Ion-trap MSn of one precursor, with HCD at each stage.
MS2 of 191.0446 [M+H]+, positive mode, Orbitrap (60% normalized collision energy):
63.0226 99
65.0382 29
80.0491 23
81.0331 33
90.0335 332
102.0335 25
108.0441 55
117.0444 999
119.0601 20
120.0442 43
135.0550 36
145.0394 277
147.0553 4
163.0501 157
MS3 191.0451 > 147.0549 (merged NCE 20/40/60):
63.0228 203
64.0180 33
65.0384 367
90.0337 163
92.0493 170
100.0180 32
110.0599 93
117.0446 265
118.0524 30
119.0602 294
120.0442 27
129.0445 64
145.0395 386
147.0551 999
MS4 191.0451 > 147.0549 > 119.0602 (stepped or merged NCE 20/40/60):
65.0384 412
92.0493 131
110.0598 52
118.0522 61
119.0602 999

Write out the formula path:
C9H7N2O3+ -(CO2)-> C8H7N2O+ -(CO)-> C7H7N2+
formula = C9H6N2O3
smiles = O=C(O)c1ccc2c(=O)[nH]ccc2n1
